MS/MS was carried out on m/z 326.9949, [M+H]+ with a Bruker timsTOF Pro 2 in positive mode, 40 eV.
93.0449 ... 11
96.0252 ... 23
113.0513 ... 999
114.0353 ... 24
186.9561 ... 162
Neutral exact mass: 325.9866. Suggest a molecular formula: C13H9BrF2N2O. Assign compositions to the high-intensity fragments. 113.0513 C5H6FN2+. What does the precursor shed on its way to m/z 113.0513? C8H4BrFO. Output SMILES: O=C(Cc1ccc(Br)c(F)c1)Nc1ccncc1F.
